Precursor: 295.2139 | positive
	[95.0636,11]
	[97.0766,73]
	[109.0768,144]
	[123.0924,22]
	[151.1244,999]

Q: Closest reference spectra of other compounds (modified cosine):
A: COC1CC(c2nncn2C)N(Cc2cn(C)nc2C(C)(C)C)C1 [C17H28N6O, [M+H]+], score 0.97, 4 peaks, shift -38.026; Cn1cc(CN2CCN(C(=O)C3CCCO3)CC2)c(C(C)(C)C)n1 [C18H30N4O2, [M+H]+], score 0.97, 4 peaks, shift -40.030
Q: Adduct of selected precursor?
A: [M+H]+
Q: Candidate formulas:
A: C15H26N4O2 (+3.6 ppm), C12H30N4O2S (-7.9 ppm), C14H30O6 (+8.1 ppm), C10H24F2N8 (-8.8 ppm); 10 CHNOPSFCl formulas within 10 ppm
Q: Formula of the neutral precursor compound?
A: C15H26N4O2
Q: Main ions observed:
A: 151.1244 C9H15N2+, 109.0768 C6H9N2+, 97.0766 C5H9N2+
Q: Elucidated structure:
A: CN(CCN1CCOC1=O)Cc1cn(C)nc1C(C)(C)C
Q: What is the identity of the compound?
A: 3-(2-{[(3-tert-butyl-1-methyl-1H-pyrazol-4-yl)methyl](methyl)amino}ethyl)-1,3-oxazolidin-2-one
Q: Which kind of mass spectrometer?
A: Bruker timsTOF Pro 2
Q: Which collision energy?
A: stepped 20/40/60 eV
Q: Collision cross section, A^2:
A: 172.1
